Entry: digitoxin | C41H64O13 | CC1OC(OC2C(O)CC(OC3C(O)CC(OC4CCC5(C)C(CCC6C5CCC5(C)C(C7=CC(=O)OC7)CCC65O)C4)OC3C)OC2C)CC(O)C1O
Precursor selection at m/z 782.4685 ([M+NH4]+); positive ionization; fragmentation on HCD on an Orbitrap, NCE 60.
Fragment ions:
69.033		42 [C4H5O+]
79.054		30 [C6H7+]
95.049		33 [C6H7O+]
97.064		100 [C6H9O+]
